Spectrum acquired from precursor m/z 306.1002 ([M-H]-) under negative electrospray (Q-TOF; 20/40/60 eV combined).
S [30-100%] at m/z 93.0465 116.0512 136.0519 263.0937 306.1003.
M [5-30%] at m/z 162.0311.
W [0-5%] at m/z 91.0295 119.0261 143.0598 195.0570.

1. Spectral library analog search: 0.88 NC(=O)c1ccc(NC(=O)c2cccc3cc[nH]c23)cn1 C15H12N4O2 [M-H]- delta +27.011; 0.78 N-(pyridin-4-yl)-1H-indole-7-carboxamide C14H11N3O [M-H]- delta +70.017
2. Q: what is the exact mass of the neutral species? 307.1069
3. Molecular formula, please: C16H13N5O2
4. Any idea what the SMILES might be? NC(=O)c1cccc(NC(=O)c2ccccc2-n2cccn2)n1
